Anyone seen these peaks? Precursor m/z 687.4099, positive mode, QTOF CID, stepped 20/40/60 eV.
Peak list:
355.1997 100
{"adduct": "[2M+Na]+", "neutral_mass": "332.2100", "formula": "C19H28N2O3"}
